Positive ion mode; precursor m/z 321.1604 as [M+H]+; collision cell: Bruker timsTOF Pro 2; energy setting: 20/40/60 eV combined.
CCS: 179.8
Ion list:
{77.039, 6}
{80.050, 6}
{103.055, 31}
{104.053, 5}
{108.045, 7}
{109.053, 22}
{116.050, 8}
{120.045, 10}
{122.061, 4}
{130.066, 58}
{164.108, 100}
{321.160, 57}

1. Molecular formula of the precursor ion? C20H21N2O2+
2. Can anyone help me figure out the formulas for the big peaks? 164.108 C10H14NO+; 130.066 C9H8N+; 103.055 C8H7+
3. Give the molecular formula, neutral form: C20H20N2O2
4. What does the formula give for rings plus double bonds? 12
5. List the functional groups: amide; nitrile; benzene ring
6. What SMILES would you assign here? CC1(C)CN(C(=O)CCc2ccc(C#N)cc2)c2ccccc2O1
7. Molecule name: 4-[3-(2,2-dimethyl-3,4-dihydro-2H-1,4-benzoxazin-4-yl)-3-oxopropyl]benzonitrile
